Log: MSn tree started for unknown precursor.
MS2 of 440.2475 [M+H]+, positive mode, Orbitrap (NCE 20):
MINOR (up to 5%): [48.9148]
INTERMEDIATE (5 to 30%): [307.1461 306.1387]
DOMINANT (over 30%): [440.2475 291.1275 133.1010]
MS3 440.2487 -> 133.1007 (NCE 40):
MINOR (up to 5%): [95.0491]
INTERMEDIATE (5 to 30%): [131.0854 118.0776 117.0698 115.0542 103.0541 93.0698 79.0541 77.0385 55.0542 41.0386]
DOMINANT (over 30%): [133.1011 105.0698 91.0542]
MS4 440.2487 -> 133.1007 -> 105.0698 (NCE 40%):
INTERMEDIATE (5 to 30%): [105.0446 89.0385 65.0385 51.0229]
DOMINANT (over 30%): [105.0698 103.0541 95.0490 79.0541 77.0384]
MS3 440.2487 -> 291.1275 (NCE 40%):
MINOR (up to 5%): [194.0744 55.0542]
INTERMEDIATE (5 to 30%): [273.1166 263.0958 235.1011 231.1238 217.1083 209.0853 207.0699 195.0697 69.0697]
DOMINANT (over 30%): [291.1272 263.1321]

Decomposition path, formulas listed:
C24H34N5OS+ -(C14H21N5OS)-> C10H13+ -(C2H4)-> C8H9+
C24H34N5OS+ -(C10H15N)-> C14H19N4OS+
{"formula": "C24H33N5OS", "smiles": "Cc1cc(C)c(CNC(=O)C2CCN(c3cnc(N4CCSCC4)nc3)CC2)c(C)c1", "name": "1-[2-(THIOMORPHOLIN-4-YL)PYRIMIDIN-5-YL]-N-[(2,4,6-TRIMETHYLPHENYL)METHYL]PIPERIDINE-4-CARBOXAMIDE"}
